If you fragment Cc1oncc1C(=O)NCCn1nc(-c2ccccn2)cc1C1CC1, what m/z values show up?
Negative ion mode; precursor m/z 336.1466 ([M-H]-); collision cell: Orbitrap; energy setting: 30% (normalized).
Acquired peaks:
• 336.1456:43 (C18H18N5O2-)
• 184.0871:64
• 151.0505:100
• 121.0402:10 (C6H5N2O-)
• 82.0293:28 (C4H4NO-)
